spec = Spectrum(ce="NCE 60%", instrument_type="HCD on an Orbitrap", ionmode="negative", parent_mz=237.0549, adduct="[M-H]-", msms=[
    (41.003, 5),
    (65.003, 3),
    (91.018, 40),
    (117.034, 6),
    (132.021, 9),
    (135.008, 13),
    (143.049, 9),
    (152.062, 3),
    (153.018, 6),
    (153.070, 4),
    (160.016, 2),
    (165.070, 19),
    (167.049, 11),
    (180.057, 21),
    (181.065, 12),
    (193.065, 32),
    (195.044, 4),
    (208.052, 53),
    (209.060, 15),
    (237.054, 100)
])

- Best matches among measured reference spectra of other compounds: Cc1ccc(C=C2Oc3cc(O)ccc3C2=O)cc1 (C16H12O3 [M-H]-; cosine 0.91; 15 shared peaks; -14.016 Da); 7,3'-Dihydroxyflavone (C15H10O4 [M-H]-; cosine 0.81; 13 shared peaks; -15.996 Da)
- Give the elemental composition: C15H10O3
- Total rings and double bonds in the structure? 11
- Tentative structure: O=c1cc(-c2ccccc2)oc2cc(O)ccc12
- Known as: 7-Hydroxyflavone
